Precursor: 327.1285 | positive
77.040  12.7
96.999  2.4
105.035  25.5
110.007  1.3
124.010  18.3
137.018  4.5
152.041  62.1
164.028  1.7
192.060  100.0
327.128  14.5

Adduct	[M+H]+
Formula	C17H18N4OS
Fragments	192.060 C9H10N3S+; 137.018 C6H5N2S+; 124.010 C5H4N2S+; 105.035 C7H5O+; 77.040 C6H5+
Diagnostic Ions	105.035 = benzoyl; 77.040 = phenyl
Smiles	CCn1cc(-c2csc(CN(C)C(=O)c3ccccc3)n2)cn1
Instrument	Bruker timsTOF Pro 2
Collision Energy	20/40/60 eV combined
Ccs	180.0
